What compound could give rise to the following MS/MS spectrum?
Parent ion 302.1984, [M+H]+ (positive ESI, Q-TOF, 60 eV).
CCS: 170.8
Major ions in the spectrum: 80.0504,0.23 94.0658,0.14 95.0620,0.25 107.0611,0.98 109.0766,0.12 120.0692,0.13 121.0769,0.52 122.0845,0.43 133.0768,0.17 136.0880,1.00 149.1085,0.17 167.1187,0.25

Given [M+H]+, one obtains M = 302.1984 - 1.0073 = 301.1911 Da.
At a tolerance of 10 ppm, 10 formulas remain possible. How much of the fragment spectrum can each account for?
C13H24FN5O2 -0.9 ppm, 96%
C14H28N3O2P -2.6 ppm, 96%
C16H23N5O +2.9 ppm, 94%
Candidate C16H23N5O preferred (+2.9 ppm, RDBE 8); candidates such as C13H24FN5O2 achieve the same coverage only with more heteroatom kinds.
Taking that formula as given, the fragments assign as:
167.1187 C9H15N2O+, loss of C7H9N3
136.0880 C7H10N3+, loss of C9H14N2O
122.0845 C7H10N2+, loss of C9H14N3O
121.0769 C7H9N2+, loss of C9H15N3O
107.0611 C6H7N2+, loss of C10H17N3O
Substructures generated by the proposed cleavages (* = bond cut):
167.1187 *C1CCCOC1c1nccn1C
136.0880 *CNc1ncc(C)c(C)n1
107.0611 *c1ncc(C)c(C)n1
Identified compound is 4,5-dimethyl-N-{[(2R,3S)-2-(1-methyl-1H-imidazol-2-yl)oxan-3-yl]methyl}pyrimidin-2-amine; C16H23N5O; Cc1cnc(NCC2CCCOC2c2nccn2C)nc1C
